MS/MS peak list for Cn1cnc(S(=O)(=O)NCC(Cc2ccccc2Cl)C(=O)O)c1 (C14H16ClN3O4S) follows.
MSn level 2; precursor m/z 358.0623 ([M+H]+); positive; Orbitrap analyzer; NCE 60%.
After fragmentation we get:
42.0340: 8% (C2H4N+)
81.0448: 3% (C4H5N2+)
115.0544: 68% (C9H7+)
116.0622: 100% (C9H8+)
133.0650: 9% (C9H9O+)
143.0606: 6%
151.0311: 33% (C9H8Cl+)
163.0174: 60%
